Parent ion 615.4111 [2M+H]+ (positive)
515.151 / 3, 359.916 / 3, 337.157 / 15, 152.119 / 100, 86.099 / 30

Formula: C15H25N5O2
Fragments: 152.119 C8H14N3+
Smiles: CCCCC(NC(N)=O)C(=O)N1CCCC(c2ccn[nH]2)C1
Name: {1-oxo-1-[3-(1H-pyrazol-5-yl)piperidin-1-yl]hexan-2-yl}urea
Instrument: Bruker timsTOF Pro 2
Collision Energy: 60 eV
Ccs: 236.5
